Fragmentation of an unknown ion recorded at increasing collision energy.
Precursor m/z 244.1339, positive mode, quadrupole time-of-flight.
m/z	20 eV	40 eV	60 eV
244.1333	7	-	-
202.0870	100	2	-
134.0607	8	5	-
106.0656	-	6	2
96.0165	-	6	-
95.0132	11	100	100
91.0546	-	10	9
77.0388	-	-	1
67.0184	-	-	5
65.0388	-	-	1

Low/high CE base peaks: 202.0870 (C12H12NO2+) / 95.0132 (C5H3O2+).
{"adduct": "[M+H]+", "fragments": "202.0870 C12H12NO2+; 95.0132 C5H3O2+; 91.0546 C7H7+", "formula": "C15H17NO2", "smiles": "Cc1cccc(C(C)C)c1NC(=O)c1ccoc1"}
